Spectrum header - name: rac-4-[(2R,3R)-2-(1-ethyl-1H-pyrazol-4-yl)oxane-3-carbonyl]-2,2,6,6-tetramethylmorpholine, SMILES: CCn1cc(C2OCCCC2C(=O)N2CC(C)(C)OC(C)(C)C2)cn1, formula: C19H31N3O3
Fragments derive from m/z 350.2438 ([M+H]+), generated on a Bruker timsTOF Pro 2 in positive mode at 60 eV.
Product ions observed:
<pre>
Mz:73.0649, y:84, assignment:C4H9O+
Mz:80.0495, y:21, assignment:C5H6N+
Mz:81.0448, y:73, assignment:C4H5N2+
Mz:97.0757, y:11, assignment:C5H9N2+
Mz:98.0604, y:29, assignment:C5H8NO+
Mz:107.0609, y:21, assignment:C6H7N2+
Mz:108.0809, y:14, assignment:C7H10N+
Mz:109.0764, y:100, assignment:C6H9N2+
Mz:121.0762, y:13, assignment:C7H9N2+
Mz:123.0557, y:11, assignment:C6H7N2O+
Mz:125.0714, y:11, assignment:C6H9N2O+
Mz:126.1282, y:50, assignment:C8H16N+
Mz:133.0761, y:16, assignment:C8H9N2+
Mz:135.0922, y:41, assignment:C8H11N2+
Mz:149.1077, y:32, assignment:C9H13N2+
Mz:161.1077, y:10, assignment:C10H13N2+
</pre>
